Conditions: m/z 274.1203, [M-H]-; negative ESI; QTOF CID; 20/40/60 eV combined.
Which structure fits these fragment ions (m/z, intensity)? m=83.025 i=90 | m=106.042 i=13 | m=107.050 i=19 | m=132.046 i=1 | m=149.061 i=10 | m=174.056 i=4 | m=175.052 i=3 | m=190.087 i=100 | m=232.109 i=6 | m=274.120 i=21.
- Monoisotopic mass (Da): 275.1270
- The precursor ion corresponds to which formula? C14H16N3O3-
- Fragmentation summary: 232.109 C12H14N3O2-; 190.087 C11H12NO2-; 107.050 C7H7O-; 106.042 C5H4N3-; 83.025 C3H3N2O-
- m/z 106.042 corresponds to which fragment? C5H4N3-
- Neutral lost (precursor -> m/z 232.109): C2H2O
- Formula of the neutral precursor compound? C14H17N3O3
- Calc. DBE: 8
- Moieties: amide; phenol; benzene ring
- Identify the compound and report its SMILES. Cc1nc(C(C)(C)NC(=O)c2ccc(C)c(O)c2)no1
